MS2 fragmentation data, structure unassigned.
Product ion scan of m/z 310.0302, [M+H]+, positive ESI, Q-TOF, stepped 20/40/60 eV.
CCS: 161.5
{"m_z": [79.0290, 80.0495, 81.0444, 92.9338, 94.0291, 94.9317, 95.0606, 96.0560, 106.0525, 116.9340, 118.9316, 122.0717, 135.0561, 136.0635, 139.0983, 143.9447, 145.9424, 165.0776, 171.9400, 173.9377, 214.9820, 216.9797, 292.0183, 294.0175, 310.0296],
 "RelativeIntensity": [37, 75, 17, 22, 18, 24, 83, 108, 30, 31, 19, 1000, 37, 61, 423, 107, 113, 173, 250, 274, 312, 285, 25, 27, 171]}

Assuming [M+H]+, subtracting the adduct gives 310.0302 - 1.0073 = 309.0229 Da for the neutral.
Allowing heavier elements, C11H12BrN5O fits at +1.3 ppm (RDBE 8).
How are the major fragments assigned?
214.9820 C7H8BrN2O+, loss of C4H5N3
171.9400 C5H3BrNO+, loss of C6H10N4
165.0776 C7H9N4O+, loss of C4H4BrN
143.9447 C4H3BrN+, loss of C7H10N4O
139.0983 C6H11N4+, loss of C5H2BrNO
122.0717 C6H8N3+, loss of C5H5BrN2O
96.0560 C4H6N3+, loss of C7H7BrN2O
Annotation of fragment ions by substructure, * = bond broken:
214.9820 *CCNC(=O)c1cc(Br)c[nH]1
171.9400 *C(=O)c1cc(Br)c[nH]1
165.0776 *C(=O)NCCNc1ncccn1
143.9447 *c1cc(Br)c[nH]1
The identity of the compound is c1ccnc(NCCNC(=O)c2cc(Br)c[nH]2)n1, formula C11H12BrN5O.
